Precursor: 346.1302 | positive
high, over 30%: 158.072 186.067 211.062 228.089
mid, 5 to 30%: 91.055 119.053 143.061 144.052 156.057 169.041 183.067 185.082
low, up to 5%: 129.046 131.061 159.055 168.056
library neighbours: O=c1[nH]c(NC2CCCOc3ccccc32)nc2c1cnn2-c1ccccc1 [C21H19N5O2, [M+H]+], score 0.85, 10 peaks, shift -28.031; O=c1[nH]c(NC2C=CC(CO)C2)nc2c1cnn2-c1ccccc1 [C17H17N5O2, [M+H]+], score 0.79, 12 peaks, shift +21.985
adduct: [M+H]+
candidate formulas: C13H20ClF4N3O (-0.5 ppm), C19H15N5O2 (+1.0 ppm), C13H20ClN5O4 (+7.4 ppm), C12H20N5O5P (+7.9 ppm); 65 CHNOPSFCl formulas within 10 ppm
formula: C19H15N5O2
precursor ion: C19H16N5O2+
fragments: 228.089 C11H10N5O+, 211.062 C11H7N4O+, 91.055 C7H7+
groups: benzene ring, pyrazole, pyrimidine
smiles: c1cccc(-n2ncc3c(=O)[nH]c(NC4COc5ccccc54)nc32)c1
instrument: Bruker timsTOF Pro 2
collision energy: 40 eV
ccs: 183.9
